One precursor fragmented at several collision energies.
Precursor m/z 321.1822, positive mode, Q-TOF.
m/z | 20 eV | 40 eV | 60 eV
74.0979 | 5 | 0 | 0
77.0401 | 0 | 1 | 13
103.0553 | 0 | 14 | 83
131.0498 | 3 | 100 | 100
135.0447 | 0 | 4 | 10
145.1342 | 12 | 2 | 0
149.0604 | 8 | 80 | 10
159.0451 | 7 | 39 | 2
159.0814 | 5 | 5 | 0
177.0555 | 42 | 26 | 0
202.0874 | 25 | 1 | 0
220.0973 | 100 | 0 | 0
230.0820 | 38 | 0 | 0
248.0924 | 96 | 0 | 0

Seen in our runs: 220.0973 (C12H14NO3+) tops the low-energy scan, 131.0498 (C9H7O+) tops the high-energy scan.
Give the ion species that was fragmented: [M+H]+
What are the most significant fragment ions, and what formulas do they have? 248.0924 C13H14NO4+; 230.0820 C13H12NO3+; 220.0973 C12H14NO3+; 202.0874 C12H12NO2+; 177.0555 C10H9O3+; 159.0451 C10H7O2+; 149.0604 C9H9O2+; 145.1342 C7H17N2O+
Q: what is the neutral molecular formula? C17H24N2O4
Inferred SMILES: CC(NC(=O)CCc1ccccc1C(=O)O)C(=O)NC(C)(C)C
